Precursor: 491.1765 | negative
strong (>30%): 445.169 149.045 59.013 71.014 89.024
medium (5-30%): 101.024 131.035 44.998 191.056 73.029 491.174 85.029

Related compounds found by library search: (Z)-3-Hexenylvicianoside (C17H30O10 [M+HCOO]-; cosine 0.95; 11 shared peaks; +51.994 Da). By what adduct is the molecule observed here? [M+HCOO]-. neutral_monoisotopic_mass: 446.1788. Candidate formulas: C18H32F2O8S (-0.7 ppm), C15H31ClN4O9 (+0.8 ppm), C20H30O11 (-1.2 ppm), C22H33ClFO4P (-1.4 ppm), C13H30N6O9S (-2.7 ppm); 103 CHNOPSFCl formulas within 5 ppm. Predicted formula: C20H30O11. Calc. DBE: 6. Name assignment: 2-(4-methoxyphenyl)ethyl 6-O-a-L-arabinopyranosyl-b-D-glucopyranoside. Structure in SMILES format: COc1ccc(CCOC2OC(COC3OCC(O)C(O)C3O)C(O)C(O)C2O)cc1. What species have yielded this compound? Rhodiola rosea, Rhodiola heterodonta. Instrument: Orbitrap ID-X. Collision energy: stepped or merged NCE 15/20/60.
